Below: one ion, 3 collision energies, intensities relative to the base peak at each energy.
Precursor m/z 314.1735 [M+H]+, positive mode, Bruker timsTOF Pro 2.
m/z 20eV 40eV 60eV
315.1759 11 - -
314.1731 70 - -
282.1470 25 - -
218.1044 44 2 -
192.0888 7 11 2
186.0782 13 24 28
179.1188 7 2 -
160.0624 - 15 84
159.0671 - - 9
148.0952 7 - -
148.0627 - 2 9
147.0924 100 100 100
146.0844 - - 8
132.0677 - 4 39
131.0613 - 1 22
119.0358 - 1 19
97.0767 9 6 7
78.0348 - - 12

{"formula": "C15H19N7O", "smiles": "COC1CC(c2nc(C)c(C)[nH]2)N(c2ncnc3nc[nH]c23)C1"}
